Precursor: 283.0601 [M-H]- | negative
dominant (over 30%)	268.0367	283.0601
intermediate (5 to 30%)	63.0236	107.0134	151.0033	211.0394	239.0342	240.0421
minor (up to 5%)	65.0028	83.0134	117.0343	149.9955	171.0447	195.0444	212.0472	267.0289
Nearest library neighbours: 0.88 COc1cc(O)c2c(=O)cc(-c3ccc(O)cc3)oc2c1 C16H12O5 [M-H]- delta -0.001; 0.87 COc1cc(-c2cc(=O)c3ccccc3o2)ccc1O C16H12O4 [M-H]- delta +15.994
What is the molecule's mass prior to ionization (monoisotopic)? 284.0685
Which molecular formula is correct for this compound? C16H12O5
Label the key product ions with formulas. 268.0367 C15H8O5-, 239.0342 C14H7O4-, 63.0236 C5H3-
Classify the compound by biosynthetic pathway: Shikimates and Phenylpropanoids / Flavonoids / Flavones
Common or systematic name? acacetin
Putative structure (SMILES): o1c(-c2ccc(OC)cc2)cc(=O)c2c(O)cc(O)cc12
Which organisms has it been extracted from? Ginkgo biloba, Carthamus tinctorius, Volkameria inermis, Salvia yosgadensis, among others
MS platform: Orbitrap ID-X
CE: merged NCE 20/45/60
